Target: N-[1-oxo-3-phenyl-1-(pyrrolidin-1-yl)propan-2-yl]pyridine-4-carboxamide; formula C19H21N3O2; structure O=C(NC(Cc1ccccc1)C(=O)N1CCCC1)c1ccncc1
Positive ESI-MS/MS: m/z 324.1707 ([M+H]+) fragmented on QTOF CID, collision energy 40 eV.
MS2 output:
Low abundance, <5%	106.029 [C6H4NO+]; 119.074 [C8H9N+]
Less abundant, 5-30%	79.043 [C5H5N+]; 170.097 [C12H12N+]
Abundant, >30%	197.108 [C13H13N2+]; 225.103 [C14H13N2O+]
